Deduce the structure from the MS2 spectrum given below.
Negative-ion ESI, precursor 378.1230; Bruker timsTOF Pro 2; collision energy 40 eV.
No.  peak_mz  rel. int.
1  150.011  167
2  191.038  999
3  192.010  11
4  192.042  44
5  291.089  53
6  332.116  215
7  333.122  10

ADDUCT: [M+HCOO]-
NEUTRAL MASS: 333.1244
PRECURSOR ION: C18H21ClN3O4-
FRAGMENTS: 332.116 C17H19ClN3O2-, 291.089 C15H16ClN2O2-, 191.038 C10H8ClN2-
NEUTRAL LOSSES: CH2O2 (formic acid from the adduct) to 332.116
FORMULA: C17H20ClN3O2
RDBE: 9
GROUPS: amide; benzene ring; pyrazole; aryl chloride
SMILES: Cc1nn(-c2ccc(Cl)cc2)cc1C(=O)NC1(C)CCOCC1
